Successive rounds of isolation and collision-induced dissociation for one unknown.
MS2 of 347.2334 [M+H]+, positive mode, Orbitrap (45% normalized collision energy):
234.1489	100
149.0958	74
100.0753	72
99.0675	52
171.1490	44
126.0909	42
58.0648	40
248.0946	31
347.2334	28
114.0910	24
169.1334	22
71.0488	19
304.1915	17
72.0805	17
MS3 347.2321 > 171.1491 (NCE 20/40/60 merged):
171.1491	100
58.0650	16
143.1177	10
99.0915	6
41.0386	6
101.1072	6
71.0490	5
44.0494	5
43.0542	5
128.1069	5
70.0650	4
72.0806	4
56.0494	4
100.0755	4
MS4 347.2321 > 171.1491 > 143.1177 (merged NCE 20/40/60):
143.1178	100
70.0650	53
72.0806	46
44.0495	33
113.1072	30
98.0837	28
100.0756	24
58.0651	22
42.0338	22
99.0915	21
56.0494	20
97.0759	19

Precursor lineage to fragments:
C20H31N2O3+ -(C11H12O2)-> C9H19N2O+ -(C2H4)-> C7H15N2O+
Composition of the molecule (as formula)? C20H30N2O3
Deduced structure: c1cc(C(C)C)ccc1OCC(=O)N1CCCN(C2CCOC2)CC1
